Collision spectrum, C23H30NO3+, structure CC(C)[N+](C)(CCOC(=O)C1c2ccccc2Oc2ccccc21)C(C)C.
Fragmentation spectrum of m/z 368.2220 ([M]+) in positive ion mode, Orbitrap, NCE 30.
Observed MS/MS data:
58.0650;13,100.1118;100,181.0645;75,223.1115;3,253.0854;4,326.1746;17,368.2212;5
